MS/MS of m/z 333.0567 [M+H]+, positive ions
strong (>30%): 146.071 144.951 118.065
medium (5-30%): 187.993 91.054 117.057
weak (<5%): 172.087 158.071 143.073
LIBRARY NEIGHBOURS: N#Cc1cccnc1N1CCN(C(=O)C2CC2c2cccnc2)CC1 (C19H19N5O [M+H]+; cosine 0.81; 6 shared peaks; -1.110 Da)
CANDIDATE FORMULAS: C15H13ClN4OS (-1.3 ppm), C9H14F2N2O7S (+1.3 ppm), C11H11F2N4O4P (+2.5 ppm), C10H10F2N6O3S (-2.7 ppm), C10H17ClO10 (-4.8 ppm); 51 CHNOPSFCl formulas within 5 ppm
FORMULA: C15H13ClN4OS
FRAGMENTS: 187.993 C7H7ClNOS+, 172.087 C10H10N3+, 146.071 C8H8N3+, 144.951 C5H2ClOS+
SMILES: O=C(NCCn1ccc(-c2ccncc2)n1)c1ccc(Cl)s1
INSTRUMENT: Orbitrap ID-X
COLLISION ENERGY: NCE 60%
